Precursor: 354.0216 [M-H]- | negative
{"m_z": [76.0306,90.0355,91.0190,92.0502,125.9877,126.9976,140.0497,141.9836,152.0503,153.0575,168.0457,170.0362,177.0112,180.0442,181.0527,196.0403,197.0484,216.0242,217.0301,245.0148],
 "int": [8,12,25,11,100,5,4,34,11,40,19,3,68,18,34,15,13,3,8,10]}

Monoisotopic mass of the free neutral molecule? 355.0281
Molecular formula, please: C15H14ClNO5S
What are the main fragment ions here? 245.0148 C12H7NO3S-; 92.0502 C6H6N-; 91.0190 C6H3O-; 90.0355 C6H4N-; 76.0306 C6H4-
Predicted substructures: carboxylic acid; aniline nitrogen; sulfonamide; benzene ring; aryl chloride
Output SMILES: c1cc(NS(=O)(=O)c2ccc(Cl)c(OCC)c2)ccc1C(=O)O
What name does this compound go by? 4-(4-chloro-3-ethoxybenzenesulfonamido)benzoic acid
MS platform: Bruker timsTOF Pro 2
Collision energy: 60 eV
CCS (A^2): 180.9
